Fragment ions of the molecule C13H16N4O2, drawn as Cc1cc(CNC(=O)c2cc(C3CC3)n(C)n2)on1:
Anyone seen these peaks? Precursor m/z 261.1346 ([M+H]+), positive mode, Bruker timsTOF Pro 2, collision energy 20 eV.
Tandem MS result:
W, below 5% | 95.061 [C5H7N2+]	138.067 [C6H8N3O+]	202.098	220.108
M, 5-30% | 96.045 [C5H6NO+]	123.092 [C7H11N2+]	166.098 [C8H12N3O+]	178.098 [C9H12N3O+]
S, above 30% of base peak | 149.071 [C8H9N2O+]	261.135 [C13H17N4O2+]
